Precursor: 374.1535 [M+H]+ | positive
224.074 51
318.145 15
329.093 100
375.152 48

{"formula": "C19H23N3O3S", "smiles": "CN(C)C(=O)c1ccc(N2CCc3ccc(S(C)(=O)=O)cc3CC2)nc1", "instrument": "Bruker timsTOF Pro 2", "collision_energy": "20/40/60 eV combined", "ccs": "259.4"}
